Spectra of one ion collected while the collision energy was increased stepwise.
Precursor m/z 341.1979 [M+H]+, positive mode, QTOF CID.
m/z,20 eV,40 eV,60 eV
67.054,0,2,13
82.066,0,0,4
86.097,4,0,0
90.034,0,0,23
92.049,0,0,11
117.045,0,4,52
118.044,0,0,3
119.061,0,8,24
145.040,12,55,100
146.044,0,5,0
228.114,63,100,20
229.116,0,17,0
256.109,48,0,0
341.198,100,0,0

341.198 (C19H25N4O2+) rules the low-energy spectrum, and 145.040 (C8H5N2O+) rules the high-energy one.
{"fragments": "256.109 C14H14N3O2+, 228.114 C13H14N3O+, 145.040 C8H5N2O+, 119.061 C7H7N2+, 117.045 C7H5N2+, 92.049 C6H6N+, 90.034 C6H4N+, 67.054 C5H7+", "formula": "C19H24N4O2", "smiles": "CC(NC(=O)C1(NC(=O)c2ccc3[nH]ncc3c2)CCCC1)C1CC1"}
